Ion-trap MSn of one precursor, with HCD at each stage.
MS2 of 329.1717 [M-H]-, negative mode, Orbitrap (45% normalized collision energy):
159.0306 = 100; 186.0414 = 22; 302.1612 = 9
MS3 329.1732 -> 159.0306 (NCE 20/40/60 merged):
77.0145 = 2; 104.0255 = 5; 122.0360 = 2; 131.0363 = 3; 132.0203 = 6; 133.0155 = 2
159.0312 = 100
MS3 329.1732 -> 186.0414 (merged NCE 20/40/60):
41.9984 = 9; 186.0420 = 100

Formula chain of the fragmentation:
C16H21N6O2- -(C8H17NO)-> C8H4N5O-
Formula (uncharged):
C16H22N6O2
Which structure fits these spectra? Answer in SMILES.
COCC1(C)CCN(C(=O)Nc2cnn(-c3ncccn3)c2)CC1
